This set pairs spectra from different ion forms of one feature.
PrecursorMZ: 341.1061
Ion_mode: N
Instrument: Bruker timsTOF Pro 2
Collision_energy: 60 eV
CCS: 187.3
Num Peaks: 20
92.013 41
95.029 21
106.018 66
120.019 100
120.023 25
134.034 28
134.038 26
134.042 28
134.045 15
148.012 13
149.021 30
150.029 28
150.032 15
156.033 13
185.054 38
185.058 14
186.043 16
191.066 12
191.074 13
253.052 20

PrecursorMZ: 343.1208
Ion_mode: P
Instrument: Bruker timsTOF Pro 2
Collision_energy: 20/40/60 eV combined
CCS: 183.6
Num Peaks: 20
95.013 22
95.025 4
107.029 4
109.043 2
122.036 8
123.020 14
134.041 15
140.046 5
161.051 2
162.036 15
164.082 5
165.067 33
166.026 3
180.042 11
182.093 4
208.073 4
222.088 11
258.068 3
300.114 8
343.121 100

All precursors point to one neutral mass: 342.1134 from 341.1061 as [M-H]-; 342.1135 from 343.1208 as [M+H]+.
FORMULA	C17H15FN4O3
FRAGMENTS	from the [M+H]+ precursor, 164.082 C8H10N3O+, 162.036 C9H5FNO+, 134.041 C8H5FN+
SMILES	CCCn1nc(C(=O)Nc2cc(-c3ccccc3F)no2)ccc1=O
